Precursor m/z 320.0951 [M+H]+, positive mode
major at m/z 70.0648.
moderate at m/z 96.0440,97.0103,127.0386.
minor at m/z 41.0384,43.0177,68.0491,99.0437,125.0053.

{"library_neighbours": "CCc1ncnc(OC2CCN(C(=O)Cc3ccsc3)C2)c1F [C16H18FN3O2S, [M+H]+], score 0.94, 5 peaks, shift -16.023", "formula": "C16H17NO4S", "fragments": "127.0386 C6H7O3+, 125.0053 C6H5OS+, 97.0103 C5H5S+, 96.0440 C5H6NO+, 70.0648 C4H8N+", "groups": "amide; pyrrolidine; thiophene", "smiles": "Cc1cc(OC2CCN(C(=O)Cc3cccs3)C2)cc(=O)o1", "instrument": "Orbitrap ID-X", "collision_energy": "60% (normalized)"}
